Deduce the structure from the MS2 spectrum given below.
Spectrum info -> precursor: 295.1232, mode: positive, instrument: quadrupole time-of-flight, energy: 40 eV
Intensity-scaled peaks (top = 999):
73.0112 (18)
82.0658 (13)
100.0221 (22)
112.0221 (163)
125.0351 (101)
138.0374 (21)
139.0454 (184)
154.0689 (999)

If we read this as [M+H]+, the neutral should be 295.1232 - 1.0073 = 294.1159 Da.
10 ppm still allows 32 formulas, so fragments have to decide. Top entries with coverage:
C10H19FN4O3S -0.9 ppm, 100%
C11H23N2O3PS -2.6 ppm, 100%
C13H18N4O2S +3.0 ppm, 100%
C8H19ClN8S +5.9 ppm, 93%
C8H16F2N8S -9.3 ppm, 93%
Coverage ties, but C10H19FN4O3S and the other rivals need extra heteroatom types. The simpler C13H18N4O2S is right (+3.0 ppm; RDBE 7).
Proposed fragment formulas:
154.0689 C8H12NS+, loss of C5H7N3O2
139.0454 C7H9NS+, loss of C6H10N3O2
125.0351 C5H5N2O2+, loss of C8H14N2S
Here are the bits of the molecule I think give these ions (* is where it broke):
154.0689 *C(C)(CC)c1nc(C)cs1
125.0351 *C(=O)Nc1cc(C)on1
Answer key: 3-(5-methyl-1,2-oxazol-3-yl)-1-[2-(4-methyl-1,3-thiazol-2-yl)butan-2-yl]urea (C13H18N4O2S); SMILES CCC(C)(NC(=O)Nc1cc(C)on1)c1nc(C)cs1
